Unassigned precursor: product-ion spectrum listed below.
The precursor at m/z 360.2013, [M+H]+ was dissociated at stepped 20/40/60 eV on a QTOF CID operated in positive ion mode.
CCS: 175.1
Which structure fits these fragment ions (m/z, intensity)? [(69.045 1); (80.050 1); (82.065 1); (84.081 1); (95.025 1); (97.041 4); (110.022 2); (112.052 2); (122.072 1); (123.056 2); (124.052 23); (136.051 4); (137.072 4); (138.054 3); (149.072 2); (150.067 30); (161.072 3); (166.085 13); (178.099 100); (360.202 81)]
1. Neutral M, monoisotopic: 359.1933
2. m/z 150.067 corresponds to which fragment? C7H8N3O+
3. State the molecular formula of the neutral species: C16H24F3N5O
4. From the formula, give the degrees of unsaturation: 6
5. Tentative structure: C1(NC2CCN(CC(F)(F)F)CC2)CCCN(c2ncc[nH]c2=O)C1
